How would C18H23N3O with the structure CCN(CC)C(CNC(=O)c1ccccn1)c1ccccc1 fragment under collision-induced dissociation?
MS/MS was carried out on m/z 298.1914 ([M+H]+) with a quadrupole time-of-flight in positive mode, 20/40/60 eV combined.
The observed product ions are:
74.097	26	C4H12N+
77.039	39	C6H5+
78.034	749	C5H4N+
103.054	150	C8H7+
106.029	157	C6H4NO+
180.081	33
207.092	270	C14H11N2+
225.103	999	C14H13N2O+
298.192	54	C18H24N3O+
Ion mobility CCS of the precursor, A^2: 170.1
